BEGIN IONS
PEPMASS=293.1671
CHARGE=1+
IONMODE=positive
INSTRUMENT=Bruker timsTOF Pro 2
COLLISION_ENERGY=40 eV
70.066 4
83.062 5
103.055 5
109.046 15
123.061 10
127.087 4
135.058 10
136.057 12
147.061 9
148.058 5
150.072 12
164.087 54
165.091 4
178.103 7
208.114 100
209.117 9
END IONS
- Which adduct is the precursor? [M+H]+
- Composition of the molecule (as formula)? C16H21FN2O2
- What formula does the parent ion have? C16H22FN2O2+
- Key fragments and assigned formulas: 208.114 C12H15FNO+; 164.087 C10H11FN+; 109.046 C7H6F+
- Molecular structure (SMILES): CC(C(=O)NC1CC1)N1CCOC(c2cccc(F)c2)C1
